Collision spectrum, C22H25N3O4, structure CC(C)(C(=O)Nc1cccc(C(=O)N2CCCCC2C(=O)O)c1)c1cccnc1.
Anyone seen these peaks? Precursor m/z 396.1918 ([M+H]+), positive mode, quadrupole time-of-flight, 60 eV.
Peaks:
84.0812 2 C5H10N+
92.0499 20 C6H6N+
106.0655 4 C7H8N+
120.0447 3 C7H6NO+
120.0812 100 C8H10N+
184.1126 4
196.1011 3 C13H12N2+
197.0836 7 C13H11NO+
211.1234 4 C14H15N2+
212.1070 4
239.1182 5 C15H15N2O+
267.1131 8 C16H15N2O2+
